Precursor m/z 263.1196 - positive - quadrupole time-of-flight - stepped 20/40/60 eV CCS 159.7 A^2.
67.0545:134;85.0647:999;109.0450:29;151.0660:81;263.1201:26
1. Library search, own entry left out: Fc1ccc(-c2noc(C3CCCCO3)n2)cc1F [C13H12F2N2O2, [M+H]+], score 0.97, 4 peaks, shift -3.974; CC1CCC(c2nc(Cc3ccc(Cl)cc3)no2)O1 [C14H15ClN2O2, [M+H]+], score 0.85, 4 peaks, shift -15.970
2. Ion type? [M+H]+
3. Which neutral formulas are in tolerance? C14H15FN2O2 (+2.2 ppm), C11H16F2N2O3 (-2.2 ppm), C13H20ClFO2 (-4.8 ppm); 17 CHNOPSFCl formulas within 10 ppm
4. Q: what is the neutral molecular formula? C14H15FN2O2
5. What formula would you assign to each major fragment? 151.0660 C8H8FN2+, 85.0647 C5H9O+, 67.0545 C5H7+
6. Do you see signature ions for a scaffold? 109.0450 = fluorobenzyl
7. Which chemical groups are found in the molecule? benzene ring, aryl fluoride
8. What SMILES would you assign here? C1CCCC(c2nc(-c3ccc(C)c(F)c3)no2)O1
